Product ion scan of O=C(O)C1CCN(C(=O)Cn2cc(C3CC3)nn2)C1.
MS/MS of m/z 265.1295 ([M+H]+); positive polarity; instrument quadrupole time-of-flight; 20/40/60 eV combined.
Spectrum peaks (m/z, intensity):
[(67.054,5);(68.050,12);(70.065,9);(82.065,7);(94.066,28);(96.081,6);(98.060,10);(110.060,8);(114.055,17);(116.071,12);(127.040,5);(128.071,100);(156.066,22);(209.092,12);(237.124,14);(265.130,71)]
CCS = 163.0
